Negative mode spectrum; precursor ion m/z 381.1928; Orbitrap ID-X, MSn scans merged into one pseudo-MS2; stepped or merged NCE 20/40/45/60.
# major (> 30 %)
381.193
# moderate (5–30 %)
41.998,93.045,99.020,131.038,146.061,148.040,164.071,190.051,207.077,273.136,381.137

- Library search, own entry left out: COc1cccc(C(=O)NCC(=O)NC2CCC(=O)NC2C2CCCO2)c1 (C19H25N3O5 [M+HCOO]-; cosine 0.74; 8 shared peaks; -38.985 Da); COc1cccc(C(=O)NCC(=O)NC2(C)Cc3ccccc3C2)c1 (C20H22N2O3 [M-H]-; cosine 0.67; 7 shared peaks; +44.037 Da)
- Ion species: [M-H]-
- Possible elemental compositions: C9H26F4N10S (+0.5 ppm), C13H30N6O5S (+0.6 ppm), C21H26N4O3 (-1.1 ppm), C20H30O7 (+2.4 ppm), C18H27FN4O4 (-4.1 ppm); 30 CHNOPSFCl formulas within 5 ppm
- Molecular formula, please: C21H26N4O3
- Fragment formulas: 273.136 C14H17N4O2-, 207.077 C10H11N2O3-, 190.051 C10H8NO3-
- Characteristic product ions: 41.998 = cyanate
- Which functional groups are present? amide; methoxy; benzene ring; pyridine; piperidine
- Which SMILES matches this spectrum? COc1cccc(C(=O)NCC(=O)NCC2CCN(c3ccncc3)CC2)c1
